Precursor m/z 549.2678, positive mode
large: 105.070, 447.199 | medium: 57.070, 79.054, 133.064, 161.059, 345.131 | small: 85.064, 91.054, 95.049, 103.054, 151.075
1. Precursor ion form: [M+Na]+
2. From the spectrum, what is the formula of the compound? C27H42O10
3. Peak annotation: 447.199 C22H32NaO8+, 133.064 C9H9O+, 105.070 C8H9+
4. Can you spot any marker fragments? 57.070 = butyl cation
5. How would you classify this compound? Tetracarboxylic acids and derivatives
6. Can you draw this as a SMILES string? CC(=O)OC1CC2C(COC(=O)CC(C)C)=COC(OC(=O)CC(C)C)C2C1(O)COC(=O)CC(C)C
7. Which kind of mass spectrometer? Orbitrap ID-X
8. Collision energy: merged NCE 15/20/60
